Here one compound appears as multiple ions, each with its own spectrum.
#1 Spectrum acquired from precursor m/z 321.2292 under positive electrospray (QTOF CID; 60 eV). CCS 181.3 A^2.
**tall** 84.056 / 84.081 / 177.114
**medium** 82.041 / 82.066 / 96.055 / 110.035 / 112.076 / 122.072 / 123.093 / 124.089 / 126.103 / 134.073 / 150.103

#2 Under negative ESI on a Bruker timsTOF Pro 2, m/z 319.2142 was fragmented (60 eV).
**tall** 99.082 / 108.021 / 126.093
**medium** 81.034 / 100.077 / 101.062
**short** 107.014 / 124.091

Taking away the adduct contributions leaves 320.2219 from 321.2292 as [M+H]+, 320.2215 from 319.2142 as [M-H]-.
Anyone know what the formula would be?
C17H28N4O2
MS2 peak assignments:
from the [M+H]+ precursor, 177.114 C9H13N4+, 124.089 C6H10N3+, 96.055 C4H6N3+, 84.081 C5H10N+, 84.056 C3H6N3+
State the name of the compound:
1-(2,2-dimethylpropanoyl)-N-[1-(propan-2-yl)-1H-pyrazol-4-yl]piperidine-3-carboxamide
Give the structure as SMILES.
C(=O)(N1CCCC(C(=O)Nc2cnn(C(C)C)c2)C1)C(C)(C)C
